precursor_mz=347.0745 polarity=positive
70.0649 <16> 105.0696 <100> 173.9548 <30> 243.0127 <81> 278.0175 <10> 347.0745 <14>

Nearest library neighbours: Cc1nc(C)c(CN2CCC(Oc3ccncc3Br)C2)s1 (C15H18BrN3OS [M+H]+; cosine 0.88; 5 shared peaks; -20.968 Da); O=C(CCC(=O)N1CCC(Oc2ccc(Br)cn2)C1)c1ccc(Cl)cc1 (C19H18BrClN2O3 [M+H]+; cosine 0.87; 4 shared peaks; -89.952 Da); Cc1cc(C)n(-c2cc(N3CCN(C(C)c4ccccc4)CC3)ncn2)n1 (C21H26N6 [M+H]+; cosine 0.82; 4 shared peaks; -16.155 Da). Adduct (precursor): [M+H]+. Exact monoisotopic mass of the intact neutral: 346.0681. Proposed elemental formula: C17H19BrN2O. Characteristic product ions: 70.0649 = pyrrolinium (proline/pyrrolidine immonium). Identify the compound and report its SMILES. CC(c1ccccc1)N1CCC(Oc2ccncc2Br)C1. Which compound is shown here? 3-bromo-4-{[1-(1-phenylethyl)pyrrolidin-3-yl]oxy}pyridine. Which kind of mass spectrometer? Orbitrap ID-X. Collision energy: NCE 20.
